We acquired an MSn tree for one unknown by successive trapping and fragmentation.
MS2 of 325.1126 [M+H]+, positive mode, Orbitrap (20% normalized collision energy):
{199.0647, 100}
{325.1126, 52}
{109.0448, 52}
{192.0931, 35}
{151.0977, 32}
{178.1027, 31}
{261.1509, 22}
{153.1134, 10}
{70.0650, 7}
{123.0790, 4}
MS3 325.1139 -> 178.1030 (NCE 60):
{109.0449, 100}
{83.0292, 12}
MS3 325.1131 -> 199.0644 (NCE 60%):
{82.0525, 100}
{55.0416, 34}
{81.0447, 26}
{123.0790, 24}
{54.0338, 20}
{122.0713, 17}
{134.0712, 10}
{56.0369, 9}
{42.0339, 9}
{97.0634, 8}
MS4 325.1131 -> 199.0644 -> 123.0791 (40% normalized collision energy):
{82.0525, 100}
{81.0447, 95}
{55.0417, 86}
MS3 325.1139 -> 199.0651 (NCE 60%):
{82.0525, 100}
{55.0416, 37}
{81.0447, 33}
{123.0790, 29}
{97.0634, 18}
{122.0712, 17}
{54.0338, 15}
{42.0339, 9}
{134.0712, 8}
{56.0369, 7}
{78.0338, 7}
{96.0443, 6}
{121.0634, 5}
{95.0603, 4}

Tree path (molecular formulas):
C14H18FN4O2S+ -(C7H7FO)-> C7H11N4OS+ -(CH2NOS)-> C6H9N3+
Molecular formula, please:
C14H17FN4O2S
Proposed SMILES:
Cc1nc(C2CCCN2S(=O)(=O)Cc2cccc(F)c2)n[nH]1
Proposed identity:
3-{1-[(3-FLUOROPHENYL)METHANESULFONYL]PYRROLIDIN-2-YL}-5-METHYL-4H-1,2,4-TRIAZOLE
